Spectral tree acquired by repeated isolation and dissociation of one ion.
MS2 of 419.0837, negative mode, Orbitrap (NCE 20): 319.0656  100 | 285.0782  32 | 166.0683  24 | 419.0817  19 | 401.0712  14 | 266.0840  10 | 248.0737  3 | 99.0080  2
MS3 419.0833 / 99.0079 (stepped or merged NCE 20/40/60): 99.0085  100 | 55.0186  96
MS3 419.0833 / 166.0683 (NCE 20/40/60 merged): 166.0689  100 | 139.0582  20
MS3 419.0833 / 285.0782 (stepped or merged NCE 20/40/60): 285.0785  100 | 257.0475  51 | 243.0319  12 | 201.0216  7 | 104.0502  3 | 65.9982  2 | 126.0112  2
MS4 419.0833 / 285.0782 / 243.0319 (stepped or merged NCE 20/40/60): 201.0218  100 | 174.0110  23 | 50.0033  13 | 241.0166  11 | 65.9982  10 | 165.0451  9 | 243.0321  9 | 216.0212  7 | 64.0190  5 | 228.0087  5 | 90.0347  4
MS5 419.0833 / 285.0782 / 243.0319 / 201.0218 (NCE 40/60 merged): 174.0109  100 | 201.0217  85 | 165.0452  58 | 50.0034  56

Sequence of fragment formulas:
C20H20ClN2O4S-, minus C16H17ClN2OS gives C4H3O3-
C20H20ClN2O4S-, minus C11H8ClNO4 gives C9H12NS-
Adduct	[M-H]-
Formula	C20H21ClN2O4S
Name	4-({3-[(4-chloroanilino)carbonyl]-6-methyl-4,5,6,7-tetrahydro-1-benzothien-2-yl}amino)-4-oxobutanoic acid
Smiles	CC1CCc2c(sc(NC(=O)CCC(=O)O)c2C(=O)Nc2ccc(Cl)cc2)C1
